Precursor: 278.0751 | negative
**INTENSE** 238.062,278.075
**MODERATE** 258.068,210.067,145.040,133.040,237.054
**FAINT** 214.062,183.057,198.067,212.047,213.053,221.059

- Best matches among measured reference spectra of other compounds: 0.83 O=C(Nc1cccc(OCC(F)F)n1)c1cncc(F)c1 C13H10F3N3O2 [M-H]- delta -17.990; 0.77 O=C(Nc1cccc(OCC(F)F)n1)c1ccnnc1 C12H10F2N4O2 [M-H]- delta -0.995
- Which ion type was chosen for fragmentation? [M-H]-
- Neutral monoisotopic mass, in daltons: 279.0819
- Formulas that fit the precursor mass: C13H11F2N3O2 (+1.6 ppm), C10H12F3N3O3 (-2.5 ppm), C11H16F2NO3P (-4.3 ppm); 28 CHNOPSFCl formulas within 10 ppm
- Suggest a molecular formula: C13H11F2N3O2
- What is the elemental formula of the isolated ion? C13H10F2N3O2-
- Which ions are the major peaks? 258.068 C13H9FN3O2-; 238.062 C13H8N3O2-; 214.062 C11H8N3O2-; 210.067 C12H8N3O-; 133.040 C7H5N2O-
- Can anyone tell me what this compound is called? N-[6-(2,2-difluoroethoxy)pyridin-2-yl]pyridine-4-carboxamide
- Give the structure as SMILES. O=C(Nc1cccc(OCC(F)F)n1)c1ccncc1
- MS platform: Bruker timsTOF Pro 2
- CE: 20 eV
- Collision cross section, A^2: 160.4
